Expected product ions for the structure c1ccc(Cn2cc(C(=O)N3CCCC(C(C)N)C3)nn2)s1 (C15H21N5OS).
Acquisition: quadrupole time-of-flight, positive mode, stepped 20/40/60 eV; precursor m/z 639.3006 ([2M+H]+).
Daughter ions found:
mass	Relative
97.0111	140
180.1138	25
320.1553	999
Ion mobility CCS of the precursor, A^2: 243.3
